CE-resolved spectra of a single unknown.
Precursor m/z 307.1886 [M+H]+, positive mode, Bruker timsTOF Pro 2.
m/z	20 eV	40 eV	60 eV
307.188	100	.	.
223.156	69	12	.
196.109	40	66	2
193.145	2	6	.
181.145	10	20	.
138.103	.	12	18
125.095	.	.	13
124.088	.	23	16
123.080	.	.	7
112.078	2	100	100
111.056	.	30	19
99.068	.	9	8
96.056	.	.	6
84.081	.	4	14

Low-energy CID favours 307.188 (C14H23N6O2+), whereas high-energy CID favours 112.078 (C6H10NO+).
Question: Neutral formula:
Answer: C14H22N6O2
Question: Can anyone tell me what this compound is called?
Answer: (2R,6R)-2-methyl-6-(5-methyl-1,3,4-oxadiazol-2-yl)-4-{[5-(propan-2-yl)-1H-1,2,4-triazol-3-yl]methyl}morpholine
Question: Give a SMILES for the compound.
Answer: Cc1nnc(C2CN(Cc3n[nH]c(C(C)C)n3)CC(C)O2)o1
